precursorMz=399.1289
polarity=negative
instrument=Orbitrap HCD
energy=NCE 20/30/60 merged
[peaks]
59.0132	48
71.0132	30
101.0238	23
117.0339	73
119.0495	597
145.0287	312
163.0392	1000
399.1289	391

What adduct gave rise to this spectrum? [M-H]-
Which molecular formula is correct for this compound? C18H24O10
Elucidated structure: c1cc(C=CC(=O)OCC(O)COC2OC(CO)C(O)C(O)C2O)ccc1O
Putative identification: Regaloside A
